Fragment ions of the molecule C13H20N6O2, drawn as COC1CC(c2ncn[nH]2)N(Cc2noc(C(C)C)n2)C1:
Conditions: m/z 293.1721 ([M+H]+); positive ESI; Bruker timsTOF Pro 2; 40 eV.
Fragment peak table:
[224.1416, 3] "C11H18N3O2+"
[181.1096, 100] "C8H13N4O+"
[174.0775, 2]
[149.0829, 19] "C7H9N4+"
[147.0674, 4] "C7H7N4+"
[132.0561, 3] "C7H6N3+"
[122.0721, 29] "C6H8N3+"
[120.0566, 30] "C6H6N3+"
[112.0762, 9] "C6H10NO+"
[108.0561, 3] "C5H6N3+"
[96.0567, 15] "C4H6N3+"
[95.0610, 6] "C5H7N2+"
[86.0608, 72] "C4H8NO+"
[82.0409, 3] "C3H4N3+"
[80.0503, 7] "C5H6N+"
[78.0345, 3] "C5H4N+"
CCS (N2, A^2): 169.1
